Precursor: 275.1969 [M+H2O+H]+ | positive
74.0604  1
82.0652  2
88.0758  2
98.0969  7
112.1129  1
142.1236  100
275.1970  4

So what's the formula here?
C13H24N2O3
Formula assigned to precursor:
C13H27N2O4+
Proposed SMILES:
CN(CC1CCN(CCO)CC1)C1CCOC1=O
Instrument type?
Bruker timsTOF Pro 2
Which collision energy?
stepped 20/40/60 eV
CCS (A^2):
158.7
